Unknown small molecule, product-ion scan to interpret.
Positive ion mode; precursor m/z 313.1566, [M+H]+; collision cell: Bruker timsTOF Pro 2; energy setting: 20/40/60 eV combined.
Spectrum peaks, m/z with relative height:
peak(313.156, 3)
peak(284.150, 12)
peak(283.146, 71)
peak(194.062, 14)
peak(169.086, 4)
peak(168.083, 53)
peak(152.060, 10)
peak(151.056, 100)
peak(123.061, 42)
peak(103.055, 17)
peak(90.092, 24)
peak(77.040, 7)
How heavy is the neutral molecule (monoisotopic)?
312.1485
Best-matching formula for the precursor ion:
C15H22FN2O4+
Exercise: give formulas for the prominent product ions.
283.146 C14H20FN2O3+; 168.083 C9H11FNO+; 151.056 C9H8FO+; 123.061 C8H8F+; 90.092 C4H12NO+
Determine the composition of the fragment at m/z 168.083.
C9H11FNO+
Candidate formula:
C15H21FN2O4
Rings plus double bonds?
6
Report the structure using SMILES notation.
Fc1cc(CCNC(=O)NCC(C)CO)c2c(c1)COCO2
